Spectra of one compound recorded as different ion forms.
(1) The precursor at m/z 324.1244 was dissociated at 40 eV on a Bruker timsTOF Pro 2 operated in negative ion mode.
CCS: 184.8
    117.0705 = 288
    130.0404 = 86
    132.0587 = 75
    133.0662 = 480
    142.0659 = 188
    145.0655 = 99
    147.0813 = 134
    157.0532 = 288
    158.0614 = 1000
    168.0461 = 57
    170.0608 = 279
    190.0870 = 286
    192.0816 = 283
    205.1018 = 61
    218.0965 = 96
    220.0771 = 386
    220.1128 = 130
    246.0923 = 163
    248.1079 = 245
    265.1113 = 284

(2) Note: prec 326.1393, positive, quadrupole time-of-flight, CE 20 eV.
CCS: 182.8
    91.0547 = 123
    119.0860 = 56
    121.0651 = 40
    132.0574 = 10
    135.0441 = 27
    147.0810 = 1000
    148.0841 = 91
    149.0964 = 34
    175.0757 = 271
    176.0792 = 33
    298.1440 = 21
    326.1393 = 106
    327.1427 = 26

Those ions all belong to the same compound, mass 325.1317 from 324.1244 as [M-H]-, 325.1320 from 326.1393 as [M+H]+.
FORMULA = C19H19NO4
FRAGMENTS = from the [M+H]+ precursor, 175.0757 C11H11O2+; 147.0810 C10H11O+; 121.0651 C8H9O+; 119.0860 C9H11+; 91.0547 C7H7+
SMILES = C(=O)(NCc1ccc(C(=O)O)cc1)C1(c2ccccc2OC)CC1
NAME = 4-({[1-(2-methoxyphenyl)cyclopropyl]formamido}methyl)benzoic acid
